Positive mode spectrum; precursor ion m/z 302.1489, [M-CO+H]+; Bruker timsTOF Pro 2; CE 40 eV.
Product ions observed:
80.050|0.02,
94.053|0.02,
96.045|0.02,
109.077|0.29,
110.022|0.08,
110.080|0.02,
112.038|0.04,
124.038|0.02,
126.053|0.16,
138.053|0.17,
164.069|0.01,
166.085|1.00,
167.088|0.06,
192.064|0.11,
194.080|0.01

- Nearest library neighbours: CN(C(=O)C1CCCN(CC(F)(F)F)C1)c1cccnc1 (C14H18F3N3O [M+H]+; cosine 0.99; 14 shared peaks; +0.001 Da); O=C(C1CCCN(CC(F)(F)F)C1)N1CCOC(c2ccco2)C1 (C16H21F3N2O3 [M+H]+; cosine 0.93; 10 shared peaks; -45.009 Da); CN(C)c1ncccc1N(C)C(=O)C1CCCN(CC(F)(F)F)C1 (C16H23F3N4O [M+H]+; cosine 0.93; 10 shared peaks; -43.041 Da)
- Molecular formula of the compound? C17H19N3O4
- Title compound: 2-(1,3-dioxaindan-5-yl)-1-[(4R)-2-(1H-imidazol-2-yl)-4-methoxypyrrolidin-1-yl]ethan-1-one
- Assigned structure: COC1CC(c2ncc[nH]2)N(C(=O)Cc2ccc3c(c2)OCO3)C1
